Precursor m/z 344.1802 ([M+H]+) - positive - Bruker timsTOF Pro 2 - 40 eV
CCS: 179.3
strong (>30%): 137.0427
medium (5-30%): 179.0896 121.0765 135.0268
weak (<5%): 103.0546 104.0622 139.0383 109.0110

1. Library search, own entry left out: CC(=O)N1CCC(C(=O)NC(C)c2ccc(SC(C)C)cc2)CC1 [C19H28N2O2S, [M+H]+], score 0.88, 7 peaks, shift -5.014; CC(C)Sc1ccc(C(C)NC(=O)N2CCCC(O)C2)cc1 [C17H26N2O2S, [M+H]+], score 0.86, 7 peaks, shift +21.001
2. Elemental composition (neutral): C19H25N3OS
3. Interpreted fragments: 179.0896 C11H15S+, 137.0427 C8H9S+, 121.0765 C7H9N2+
4. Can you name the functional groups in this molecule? urea, thioether, benzene ring, pyridine
5. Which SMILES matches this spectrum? CC(C)Sc1ccc(C(C)NC(=O)N(C)Cc2ccncc2)cc1
6. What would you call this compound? 1-methyl-3-{1-[4-(propan-2-ylsulfanyl)phenyl]ethyl}-1-[(pyridin-4-yl)methyl]urea
